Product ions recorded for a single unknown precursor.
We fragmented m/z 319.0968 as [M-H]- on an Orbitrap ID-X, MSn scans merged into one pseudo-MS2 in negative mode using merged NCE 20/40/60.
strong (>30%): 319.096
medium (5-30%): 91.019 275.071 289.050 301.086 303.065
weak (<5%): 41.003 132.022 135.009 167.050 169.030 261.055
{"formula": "C20H16O4", "rdbe": "13", "np_class": "Shikimates and Phenylpropanoids / Isoflavonoids / Isoflavones", "smiles": "c12ccc(O)cc1occ(-c1ccc3c(c1)C=CC(C)(C)O3)c2=O", "name": "Corylin"}
